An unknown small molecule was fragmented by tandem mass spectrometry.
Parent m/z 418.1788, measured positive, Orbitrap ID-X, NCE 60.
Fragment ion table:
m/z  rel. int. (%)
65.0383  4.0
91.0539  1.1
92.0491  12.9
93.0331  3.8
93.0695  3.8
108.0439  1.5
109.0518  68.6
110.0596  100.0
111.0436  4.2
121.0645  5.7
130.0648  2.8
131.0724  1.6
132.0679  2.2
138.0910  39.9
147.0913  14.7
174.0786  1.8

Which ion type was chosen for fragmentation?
[M+H]+
Which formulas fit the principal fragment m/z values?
138.0910 C8H12NO+; 110.0596 C6H8NO+; 109.0518 C6H7NO+
What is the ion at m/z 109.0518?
C6H7NO+
Identify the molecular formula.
C21H27N3O4S
Calculate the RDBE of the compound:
10
SMILES:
c1c(NC(=O)Nc2ccccc2OCC)ccc2c1CCCN2S(=O)(=O)CCC
